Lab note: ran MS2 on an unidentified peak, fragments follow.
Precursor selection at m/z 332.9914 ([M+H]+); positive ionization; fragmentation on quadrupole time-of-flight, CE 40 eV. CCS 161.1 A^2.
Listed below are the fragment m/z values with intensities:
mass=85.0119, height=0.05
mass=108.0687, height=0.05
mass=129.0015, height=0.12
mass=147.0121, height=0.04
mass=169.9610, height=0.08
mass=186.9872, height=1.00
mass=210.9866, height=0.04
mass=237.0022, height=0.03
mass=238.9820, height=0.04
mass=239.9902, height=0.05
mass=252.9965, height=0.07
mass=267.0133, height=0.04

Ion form [M+H]+; neutral M computed as 332.9914 - 1.0073 = 331.9841.
Allowing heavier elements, C11H13BrN2O3S fits at +3.3 ppm (RDBE 6).
Main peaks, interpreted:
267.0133 C11H12BrN2O+, loss of H2O2S
252.9965 C10H10BrN2O+, loss of CH4O2S
239.9902 C9H9BrN2O+, loss of C2H5O2S
238.9820 C9H8BrN2O+, loss of C2H6O2S
210.9866 C8H8BrN2+, loss of C3H6O3S
186.9872 C6H8BrN2+, loss of C5H6O3S
169.9610 C6H5BrN+, loss of C5H9NO3S
129.0015 C5H5O2S+, loss of C6H9BrN2O
108.0687 C6H8N2+, loss of C5H6BrO3S
Give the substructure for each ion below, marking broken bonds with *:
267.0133 *CCC(C*)C(=O)Nc1ncc(C)cc1Br
186.9872 *Nc1ncc(C)cc1Br
169.9610 *c1ncc(C)cc1Br
108.0687 *Nc1ncc(C)cc1*
Solution: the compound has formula C11H13BrN2O3S and SMILES c1c(C)cnc(NC(=O)C2CCS(=O)(=O)C2)c1Br.
